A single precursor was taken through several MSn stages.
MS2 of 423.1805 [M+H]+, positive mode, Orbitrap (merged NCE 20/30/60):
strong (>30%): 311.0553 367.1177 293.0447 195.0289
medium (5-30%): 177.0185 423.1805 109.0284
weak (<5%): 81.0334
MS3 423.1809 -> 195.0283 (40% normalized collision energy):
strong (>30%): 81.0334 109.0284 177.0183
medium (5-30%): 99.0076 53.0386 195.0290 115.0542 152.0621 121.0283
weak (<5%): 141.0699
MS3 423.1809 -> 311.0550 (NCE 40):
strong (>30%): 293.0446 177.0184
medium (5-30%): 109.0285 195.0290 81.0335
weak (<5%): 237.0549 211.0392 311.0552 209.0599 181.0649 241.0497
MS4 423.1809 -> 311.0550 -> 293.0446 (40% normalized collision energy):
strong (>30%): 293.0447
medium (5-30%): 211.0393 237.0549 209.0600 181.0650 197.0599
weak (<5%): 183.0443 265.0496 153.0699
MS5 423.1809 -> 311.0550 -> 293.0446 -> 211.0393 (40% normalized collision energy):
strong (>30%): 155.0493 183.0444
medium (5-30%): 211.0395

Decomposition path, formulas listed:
C25H27O6+ -(C8H16)-> C17H11O6+ -(H2O)-> C17H9O5+
Q: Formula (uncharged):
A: C25H26O6
Q: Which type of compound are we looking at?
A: Isoflavans
Q: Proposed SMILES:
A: CC(C)=CCc1c(O)c(CC=C(C)C)c2occ(-c3ccc(O)cc3O)c(=O)c2c1O
Q: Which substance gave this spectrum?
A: 8-prenylluteone
Q: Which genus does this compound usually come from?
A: Erythrina
